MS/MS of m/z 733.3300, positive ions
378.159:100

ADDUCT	[2M+Na]+
NEUTRAL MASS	355.1696
FORMULA	C20H22FN3O2
INSTRUMENT	Bruker timsTOF Pro 2
COLLISION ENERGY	stepped 20/40/60 eV
CCS	264.4
